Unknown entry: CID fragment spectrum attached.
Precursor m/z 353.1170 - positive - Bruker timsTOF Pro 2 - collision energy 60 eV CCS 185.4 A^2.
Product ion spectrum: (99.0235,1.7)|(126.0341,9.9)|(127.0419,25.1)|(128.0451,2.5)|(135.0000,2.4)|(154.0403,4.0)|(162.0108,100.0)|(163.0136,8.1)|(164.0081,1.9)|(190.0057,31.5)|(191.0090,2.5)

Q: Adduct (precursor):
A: [M+H]+
Q: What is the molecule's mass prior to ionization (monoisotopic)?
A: 352.1091
Q: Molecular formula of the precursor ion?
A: C19H18ClN4O+
Q: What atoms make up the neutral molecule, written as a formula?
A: C19H17ClN4O
Q: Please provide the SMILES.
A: O=C(c1cc(Cl)cc2cccnc12)N1CCC(c2cnccn2)CC1
